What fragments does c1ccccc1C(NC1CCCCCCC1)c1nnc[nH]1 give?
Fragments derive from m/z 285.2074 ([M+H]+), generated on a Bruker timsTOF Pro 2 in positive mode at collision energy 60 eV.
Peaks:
DOMINANT (> 30 %)	131.0608; 77.0389 [C6H5+]; 158.0718 [C9H8N3+]
INTERMEDIATE (5–30 %)	104.0500 [C7H6N+]; 103.0547 [C8H7+]; 117.0576 [C8H7N+]; 157.0640 [C9H7N3+]; 102.0465 [C8H6+]; 130.0657 [C9H8N+]
MINOR (≤ 5 %)	116.0502 [C8H6N+]
